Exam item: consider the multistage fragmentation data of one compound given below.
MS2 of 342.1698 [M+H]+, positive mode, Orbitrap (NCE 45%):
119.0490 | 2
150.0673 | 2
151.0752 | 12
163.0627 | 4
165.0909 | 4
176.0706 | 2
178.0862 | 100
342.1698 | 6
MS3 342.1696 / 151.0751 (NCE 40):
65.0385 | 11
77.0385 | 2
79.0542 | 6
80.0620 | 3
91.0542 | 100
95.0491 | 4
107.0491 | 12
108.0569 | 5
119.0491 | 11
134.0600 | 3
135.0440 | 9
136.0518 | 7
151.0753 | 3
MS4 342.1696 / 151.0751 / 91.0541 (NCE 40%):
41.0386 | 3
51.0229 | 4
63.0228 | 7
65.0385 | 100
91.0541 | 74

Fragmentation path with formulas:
C20H24NO4+, minus C11H13NO2 gives C9H11O2+, minus C2H4O2 gives C7H7+
{"formula": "C20H23NO4", "smiles": "COc1cc2c(cc1O)CCN1Cc3c(ccc(OC)c3OC)CC21", "name": "(+)-Corypalmine"}
